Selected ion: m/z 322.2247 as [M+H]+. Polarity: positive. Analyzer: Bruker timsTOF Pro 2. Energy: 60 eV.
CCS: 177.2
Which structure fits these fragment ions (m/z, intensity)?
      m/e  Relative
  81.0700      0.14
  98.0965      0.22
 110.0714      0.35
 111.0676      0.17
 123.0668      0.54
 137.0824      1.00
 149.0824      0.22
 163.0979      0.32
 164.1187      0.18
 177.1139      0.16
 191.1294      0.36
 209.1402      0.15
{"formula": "C16H27N5O2", "smiles": "CCC(CO)Nc1cc(N2CCCC(CNC(C)=O)C2)ncn1", "name": "N-[(1-{6-[(1-hydroxybutan-2-yl)amino]pyrimidin-4-yl}piperidin-3-yl)methyl]acetamide"}
